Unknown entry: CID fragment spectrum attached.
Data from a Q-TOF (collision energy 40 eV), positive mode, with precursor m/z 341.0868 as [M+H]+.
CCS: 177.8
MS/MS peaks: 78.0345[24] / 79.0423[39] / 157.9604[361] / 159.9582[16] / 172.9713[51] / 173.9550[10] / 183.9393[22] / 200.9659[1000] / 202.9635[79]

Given [M+H]+, one obtains M = 341.0868 - 1.0073 = 340.0795 Da.
The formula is C15H21BrN2O2 (+2.6 ppm, RDBE 6).
Consistent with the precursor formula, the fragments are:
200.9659 C6H6BrN2O+, loss of C9H16O
172.9713 C5H6BrN2+, loss of C10H16O2
157.9604 C5H5BrN+, loss of C10H17NO2
79.0423 C5H5N+, loss of C10H17BrNO2
Fragments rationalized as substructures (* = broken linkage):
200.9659 *NC(=O)c1ccncc1Br
157.9604 *c1ccncc1Br
79.0423 *c1ccncc1*
Compound: CC(CO)(NC(=O)c1ccncc1Br)C1CCCCC1; Formula: C15H21BrN2O2
